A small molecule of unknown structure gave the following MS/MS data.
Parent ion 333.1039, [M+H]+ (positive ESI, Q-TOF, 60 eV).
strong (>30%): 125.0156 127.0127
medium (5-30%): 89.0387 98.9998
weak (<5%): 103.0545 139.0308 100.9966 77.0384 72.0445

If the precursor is [M+H]+, then M = 333.1039 - 1.0073 = 332.0966 Da.
Candidates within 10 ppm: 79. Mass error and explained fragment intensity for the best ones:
C14H21ClN2O3S +1.5 ppm, 100%
C17H14F2N2O3 -1.9 ppm, 100%
C10H11F3N8O2 +2.8 ppm, 100%
C12H20N4O3S2 -3.2 ppm, 100%
Explained-intensity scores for C14H21ClN2O3S and C17H14F2N2O3 are indistinguishable; the molecular formula is C14H21ClN2O3S (+1.5 ppm, RDBE 5).
Diagnostic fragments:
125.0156 C7H6Cl+, loss of C7H16N2O3S; chlorobenzyl
89.0387 C7H5+, loss of C7H17ClN2O3S
Here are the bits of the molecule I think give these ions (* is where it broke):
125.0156 *C(*)c1ccccc1Cl
Answer: C14H21ClN2O3S, CNS(=O)(=O)CC(=O)N(C)C(c1ccccc1Cl)C(C)C
